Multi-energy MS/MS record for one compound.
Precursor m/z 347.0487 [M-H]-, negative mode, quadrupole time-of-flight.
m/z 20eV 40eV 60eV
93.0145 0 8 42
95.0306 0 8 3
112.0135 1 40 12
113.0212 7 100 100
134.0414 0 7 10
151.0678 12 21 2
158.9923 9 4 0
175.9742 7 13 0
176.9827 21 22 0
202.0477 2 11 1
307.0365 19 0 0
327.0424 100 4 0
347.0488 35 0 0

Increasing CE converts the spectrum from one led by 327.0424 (C14H10F3N2O2S-) to one led by 113.0212 (C6H3F2-).
Q: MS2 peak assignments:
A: 327.0424 C14H10F3N2O2S-; 307.0365 C14H9F2N2O2S-; 176.9827 C6H3F2O2S-; 151.0678 C8H8FN2-; 134.0414 C8H5FN-; 113.0212 C6H3F2-; 112.0135 C6H2F2-; 93.0145 C6H2F-
Q: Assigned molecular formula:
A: C14H12F4N2O2S
Q: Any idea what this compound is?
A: N-[2-amino-2-(2,4-difluorophenyl)ethyl]-2,3-difluorobenzene-1-sulfonamide
Q: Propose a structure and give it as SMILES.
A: NC(CNS(=O)(=O)c1cccc(F)c1F)c1ccc(F)cc1F
